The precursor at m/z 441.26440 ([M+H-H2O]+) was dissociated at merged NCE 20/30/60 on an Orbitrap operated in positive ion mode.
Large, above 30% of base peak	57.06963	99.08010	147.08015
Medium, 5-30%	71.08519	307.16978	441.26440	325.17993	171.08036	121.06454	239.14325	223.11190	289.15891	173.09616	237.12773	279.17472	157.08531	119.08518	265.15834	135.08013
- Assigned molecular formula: C27H38O6
- Can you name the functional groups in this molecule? ester; ketone; alcohol; steroid-type tetracycle
- Compound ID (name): prednisolone tebutate
- SMILES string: CC(C)(C)CC(=O)OCC(=O)C1(O)CCC2C3CCC4=CC(=O)C=CC4(C)C3C(O)CC21C
